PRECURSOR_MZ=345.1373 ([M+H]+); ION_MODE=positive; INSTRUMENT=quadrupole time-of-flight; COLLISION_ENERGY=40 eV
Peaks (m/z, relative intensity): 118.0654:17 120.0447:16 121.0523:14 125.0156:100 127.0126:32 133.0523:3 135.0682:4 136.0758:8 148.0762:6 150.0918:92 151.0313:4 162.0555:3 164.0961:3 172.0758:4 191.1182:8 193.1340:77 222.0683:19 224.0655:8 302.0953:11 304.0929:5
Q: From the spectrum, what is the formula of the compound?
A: C19H21ClN2O2
Q: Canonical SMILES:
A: COc1ccccc1N1CCN(C(=O)Cc2ccccc2Cl)CC1
